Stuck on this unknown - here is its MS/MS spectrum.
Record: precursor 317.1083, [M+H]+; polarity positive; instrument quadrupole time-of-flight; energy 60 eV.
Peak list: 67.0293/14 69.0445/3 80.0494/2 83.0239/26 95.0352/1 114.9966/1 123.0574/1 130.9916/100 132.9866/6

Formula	C12H17FN4O3S
Name	N-[5-(2-fluoropropan-2-yl)-1,2-oxazol-3-yl]-1-(propan-2-yl)-1H-pyrazole-4-sulfonamide
Smiles	CC(C)n1cc(S(=O)(=O)Nc2cc(C(C)(C)F)on2)cn1
